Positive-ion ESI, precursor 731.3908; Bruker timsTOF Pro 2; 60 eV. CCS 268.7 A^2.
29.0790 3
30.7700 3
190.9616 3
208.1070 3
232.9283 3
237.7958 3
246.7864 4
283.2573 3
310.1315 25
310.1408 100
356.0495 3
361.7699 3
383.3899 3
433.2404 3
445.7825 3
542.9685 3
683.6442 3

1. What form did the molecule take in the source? [2M+H]+
2. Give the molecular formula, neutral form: C19H25F2N3O2
3. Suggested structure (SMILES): Cn1cc(C(=O)Nc2cc(F)c(OC(C)(C)C)c(F)c2)c(C(C)(C)C)n1
4. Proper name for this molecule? N-[4-(tert-butoxy)-3,5-difluorophenyl]-3-tert-butyl-1-methyl-1H-pyrazole-4-carboxamide
